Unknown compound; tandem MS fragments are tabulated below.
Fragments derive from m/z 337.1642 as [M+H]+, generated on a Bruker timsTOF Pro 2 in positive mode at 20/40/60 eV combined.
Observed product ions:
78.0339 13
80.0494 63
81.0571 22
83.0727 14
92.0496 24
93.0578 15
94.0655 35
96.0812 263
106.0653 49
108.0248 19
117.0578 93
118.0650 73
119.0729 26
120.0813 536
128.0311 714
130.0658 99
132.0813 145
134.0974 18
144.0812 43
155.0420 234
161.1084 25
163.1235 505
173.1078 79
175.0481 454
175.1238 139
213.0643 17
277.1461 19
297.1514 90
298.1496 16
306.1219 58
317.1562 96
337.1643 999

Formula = C17H19F3N4
Rdbe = 9
Groups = tertiary amine; aniline nitrogen; pyridine; pyrrolidine; trifluoromethyl
Name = N-{[(2R,3S)-1-methyl-2-(pyridin-3-yl)pyrrolidin-3-yl]methyl}-3-(trifluoromethyl)pyridin-2-amine
Smiles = CN1CCC(CNc2ncccc2C(F)(F)F)C1c1cccnc1
